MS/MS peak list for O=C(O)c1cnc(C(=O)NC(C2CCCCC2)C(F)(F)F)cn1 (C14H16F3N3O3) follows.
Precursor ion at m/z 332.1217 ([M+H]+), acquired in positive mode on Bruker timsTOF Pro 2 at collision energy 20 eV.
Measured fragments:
Intense, >30% at m/z 332.122 [C14H17F3N3O3+], 314.110 [C14H15F3N3O2+], 286.116 [C13H15F3N3O+].
Moderate, 5-30% at m/z 304.127 [C13H17F3N3O2+].
Collision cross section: 183.8
